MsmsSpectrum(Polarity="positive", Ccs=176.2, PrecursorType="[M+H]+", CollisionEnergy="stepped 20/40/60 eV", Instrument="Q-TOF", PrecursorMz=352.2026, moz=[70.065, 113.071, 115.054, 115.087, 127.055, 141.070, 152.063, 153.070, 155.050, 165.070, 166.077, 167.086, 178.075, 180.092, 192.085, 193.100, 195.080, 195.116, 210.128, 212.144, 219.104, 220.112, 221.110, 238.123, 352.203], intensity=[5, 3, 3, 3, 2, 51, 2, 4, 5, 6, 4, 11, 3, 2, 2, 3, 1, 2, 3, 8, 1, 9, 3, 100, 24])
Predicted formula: C21H25N3O2
Best-matching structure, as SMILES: CN1CCC(NC(=O)N2CCCC2Cc2ccc3ccccc3c2)C1=O
Annotated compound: N-(1-methyl-2-oxopyrrolidin-3-yl)-2-[(naphthalen-2-yl)methyl]pyrrolidine-1-carboxamide
